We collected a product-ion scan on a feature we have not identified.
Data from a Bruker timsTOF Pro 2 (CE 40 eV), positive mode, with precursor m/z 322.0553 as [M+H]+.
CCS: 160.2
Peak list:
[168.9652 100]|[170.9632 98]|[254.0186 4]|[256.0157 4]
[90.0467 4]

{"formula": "C14H16BrN3O", "smiles": "CC(=O)N(CCn1ccnc1)Cc1ccccc1Br"}
